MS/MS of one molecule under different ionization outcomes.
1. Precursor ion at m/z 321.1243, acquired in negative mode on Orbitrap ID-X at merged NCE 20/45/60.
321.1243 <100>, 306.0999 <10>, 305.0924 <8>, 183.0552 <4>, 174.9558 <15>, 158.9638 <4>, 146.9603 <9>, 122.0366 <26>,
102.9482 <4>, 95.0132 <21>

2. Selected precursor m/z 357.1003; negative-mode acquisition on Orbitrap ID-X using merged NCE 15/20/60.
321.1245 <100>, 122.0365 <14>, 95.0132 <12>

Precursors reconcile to 322.1316 from 321.1243 as [M-H]-, 322.1309 from 357.1003 as [M+Cl]-.
FORMULA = C19H18N2O3
FRAGMENTS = from the [M+Cl]- precursor, 321.1245 C19H17N2O3-
SMILES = COc1cc(OC)cc(C(=O)Nc2cccc3nc(C)ccc23)c1
NAME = 3,5-dimethoxy-N-(2-methylquinolin-5-yl)benzamide
